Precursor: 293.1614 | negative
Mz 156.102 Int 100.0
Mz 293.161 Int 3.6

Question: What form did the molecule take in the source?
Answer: [M-H]-
Question: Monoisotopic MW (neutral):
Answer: 294.1692
Question: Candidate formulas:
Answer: C9H23ClN8O (+1.2 ppm), C14H22N4O3 (-1.7 ppm), C13H26O7 (+2.8 ppm); 7 CHNOPSFCl formulas within 5 ppm
Question: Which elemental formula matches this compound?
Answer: C14H22N4O3
Question: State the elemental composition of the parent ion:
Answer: C14H21N4O3-
Question: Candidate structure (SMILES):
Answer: Cc1[nH]ncc1CNC(=O)N1CCCCC1CCC(=O)O
Question: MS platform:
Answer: Orbitrap ID-X
Question: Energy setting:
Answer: NCE 20
